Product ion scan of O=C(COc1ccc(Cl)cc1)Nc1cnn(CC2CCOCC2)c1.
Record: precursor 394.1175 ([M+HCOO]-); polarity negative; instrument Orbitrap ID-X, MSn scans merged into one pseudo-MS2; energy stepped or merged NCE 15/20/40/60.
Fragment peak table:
**Major, >30%** 126.995 [C6H4ClO-] / 348.111 [C17H19ClN3O3-]
**Moderate, 5-30%** 44.998 / 126.012 / 191.025 / 290.106 [C15H17ClN3O-]
**Minor, <5%** 166.030 / 263.095
